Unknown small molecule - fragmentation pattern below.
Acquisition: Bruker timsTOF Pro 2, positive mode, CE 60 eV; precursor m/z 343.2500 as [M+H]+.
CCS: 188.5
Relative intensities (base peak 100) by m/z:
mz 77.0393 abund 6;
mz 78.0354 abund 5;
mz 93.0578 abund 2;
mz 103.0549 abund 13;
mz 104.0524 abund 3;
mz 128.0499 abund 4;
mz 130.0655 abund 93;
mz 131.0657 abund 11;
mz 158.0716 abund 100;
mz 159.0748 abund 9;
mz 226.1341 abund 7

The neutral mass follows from [M+H]+ as 343.2500 - 1.0073 = 342.2427 Da.
13 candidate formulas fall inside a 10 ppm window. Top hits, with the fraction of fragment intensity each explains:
C20H30N4O +2.2 ppm, 91%
C13H27FN10 +6.7 ppm, 17%
C17H34N4OS -7.6 ppm, 10%
The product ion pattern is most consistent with C20H30N4O (mass error +2.2 ppm, RDBE 8).
Taking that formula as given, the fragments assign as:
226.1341 C14H16N3+, loss of C6H15NO
158.0716 C9H8N3+, loss of C11H23NO
130.0655 C9H8N+, loss of C11H23N3O
128.0499 C9H6N+, loss of C11H25N3O
78.0354 C5H4N+, loss of C15H27N3O
Explained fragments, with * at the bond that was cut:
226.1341 *Cc1cn(C2CCCC2)nc1-c1ccccn1
158.0716 *Cc1cn(*)nc1-c1ccccn1
78.0354 *c1ccccn1
The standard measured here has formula C20H30N4O and structure C1(n2cc(CNCC(C)(O)CCC)c(-c3ccccn3)n2)CCCC1.
